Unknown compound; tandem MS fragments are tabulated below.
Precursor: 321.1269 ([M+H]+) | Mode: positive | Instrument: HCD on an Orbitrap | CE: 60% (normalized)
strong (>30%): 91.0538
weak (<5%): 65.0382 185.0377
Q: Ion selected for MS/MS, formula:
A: C16H21N2O3S+
Q: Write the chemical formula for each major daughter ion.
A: 91.0538 C7H7+
Q: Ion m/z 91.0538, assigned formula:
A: C7H7+
Q: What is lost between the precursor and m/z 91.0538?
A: C9H14N2O3S
Q: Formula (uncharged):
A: C16H20N2O3S
Q: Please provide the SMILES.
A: CCOC(=O)c1sc(NCCOCc2ccccc2)nc1C
